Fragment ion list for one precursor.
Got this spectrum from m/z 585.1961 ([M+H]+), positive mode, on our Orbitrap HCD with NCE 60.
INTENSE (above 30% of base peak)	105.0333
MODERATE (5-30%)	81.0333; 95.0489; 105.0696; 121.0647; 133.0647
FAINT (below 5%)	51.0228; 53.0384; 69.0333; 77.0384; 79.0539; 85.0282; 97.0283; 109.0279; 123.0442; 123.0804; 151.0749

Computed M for [M+H]+: 585.1961 - 1.0073 = 584.1888
Accurate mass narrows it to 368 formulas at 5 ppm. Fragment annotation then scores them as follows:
C22H36N2O14S +0.2 ppm, 100%
C26H36F4O6S2 -0.2 ppm, 100%
C20H30F2N6O12 -0.3 ppm, 100%
C36H34Cl2O3 +0.6 ppm, 100%
C30H32O12 -0.9 ppm, 100%
Fragment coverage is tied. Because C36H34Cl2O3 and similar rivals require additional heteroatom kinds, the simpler C30H32O12 is chosen (-0.9 ppm; RDBE 15).
With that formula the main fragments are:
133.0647 C9H9O+, loss of C21H24O11
105.0696 C8H9+, loss of C22H24O12
105.0333 C7H5O+, loss of C23H28O11; benzoyl
95.0489 C6H7O+, loss of C24H26O11
81.0333 C5H5O+, loss of C25H28O11
These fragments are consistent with Benzoylpaeoniflorin, C30H32O12 (CC12CC3(O)OC(O1)C1(COC(=O)c4ccccc4)C3CC21OC1OC(COC(=O)c2ccccc2)C(O)C(O)C1O).
Natural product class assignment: Terpenoids / Monoterpenoids
